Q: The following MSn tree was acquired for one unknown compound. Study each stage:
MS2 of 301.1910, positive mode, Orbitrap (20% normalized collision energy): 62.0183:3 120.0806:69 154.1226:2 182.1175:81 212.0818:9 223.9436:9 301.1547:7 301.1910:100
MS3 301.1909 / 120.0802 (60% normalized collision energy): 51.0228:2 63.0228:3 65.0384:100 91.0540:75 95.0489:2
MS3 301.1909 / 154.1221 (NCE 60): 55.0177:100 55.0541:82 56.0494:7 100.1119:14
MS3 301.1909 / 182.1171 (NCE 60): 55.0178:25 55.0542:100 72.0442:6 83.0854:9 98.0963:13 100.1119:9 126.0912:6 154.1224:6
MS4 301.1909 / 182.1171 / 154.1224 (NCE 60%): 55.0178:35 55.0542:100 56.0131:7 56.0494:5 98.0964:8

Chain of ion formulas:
C18H25N2O2+, minus C10H15NO2 gives C8H10N+
C18H25N2O2+, minus C9H9NO gives C9H16NO+
C18H25N2O2+, minus C8H9N gives C10H16NO2+, minus CO gives C9H16NO+
Adduct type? [M+H]+
Based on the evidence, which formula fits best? C18H24N2O2
Identify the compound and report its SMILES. Cc1ccccc1N1CC(C(=O)N2CCCCCC2)CC1=O
